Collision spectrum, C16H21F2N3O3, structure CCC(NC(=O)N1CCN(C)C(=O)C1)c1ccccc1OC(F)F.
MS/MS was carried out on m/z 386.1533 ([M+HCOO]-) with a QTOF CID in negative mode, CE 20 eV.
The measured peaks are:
# LARGE (>30%)
340.148 [C16H20F2N3O3-]; 290.151 [C15H20N3O3-]
# MEDIUM (5-30%)
273.121
# SMALL (<5%)
341.144; 291.150; 160.076 [C10H10NO-]
